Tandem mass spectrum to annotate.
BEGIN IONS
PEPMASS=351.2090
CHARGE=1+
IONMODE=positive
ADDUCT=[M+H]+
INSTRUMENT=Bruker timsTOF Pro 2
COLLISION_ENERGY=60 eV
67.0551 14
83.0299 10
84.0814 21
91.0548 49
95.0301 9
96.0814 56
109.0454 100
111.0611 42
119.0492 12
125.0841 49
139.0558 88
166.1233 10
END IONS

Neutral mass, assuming [M+H]+: 351.2090 - 1.0073 = 350.2017 Da.
Mass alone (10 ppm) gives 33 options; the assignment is C19H27FN2O3, error +3.3 ppm, RDBE 7.
Explained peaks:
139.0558 C8H8FO+, loss of C11H20N2O2
125.0841 C7H11NO+, loss of C12H17FNO2
119.0492 C8H7O+, loss of C11H21FN2O2
111.0611 C7H8F+, loss of C12H20N2O3
109.0454 C7H6F+, loss of C12H22N2O3; fluorobenzyl
96.0814 C6H10N+, loss of C13H18FNO3
84.0814 C5H10N+, loss of C14H18FNO3
83.0299 C5H4F+, loss of C14H24N2O3
67.0551 C5H7+, loss of C14H21FN2O3
Output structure COC1CCN(C2CCCC2NC(=O)COc2cc(C)ccc2F)C1, formula C19H27FN2O3.
